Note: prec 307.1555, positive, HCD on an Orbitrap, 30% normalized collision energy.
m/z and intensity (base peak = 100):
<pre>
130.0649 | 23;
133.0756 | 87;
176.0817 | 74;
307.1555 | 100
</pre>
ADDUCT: [M+H]+
FORMULA: C18H18N4O
SMILES: O=C(Cc1c[nH]c2ccccc12)NC1CN(c2ccccn2)C1
